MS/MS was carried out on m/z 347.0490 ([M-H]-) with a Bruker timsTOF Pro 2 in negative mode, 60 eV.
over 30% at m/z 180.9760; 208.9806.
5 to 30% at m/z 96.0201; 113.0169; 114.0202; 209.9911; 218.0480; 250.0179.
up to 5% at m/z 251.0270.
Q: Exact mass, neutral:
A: 348.0560
Q: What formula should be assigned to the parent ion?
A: C14H12ClN6OS-
Q: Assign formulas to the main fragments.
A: 209.9911 C8H5ClN3S-, 113.0169 C6H6Cl-, 96.0201 C3H2N3O-
Q: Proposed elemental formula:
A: C14H13ClN6OS
Q: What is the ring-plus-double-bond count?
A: 11
Q: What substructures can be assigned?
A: thioether, benzene ring, aryl chloride
Q: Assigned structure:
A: C=CCn1c(SCc2nc(=O)[nH][nH]2)nnc1-c1cccc(Cl)c1
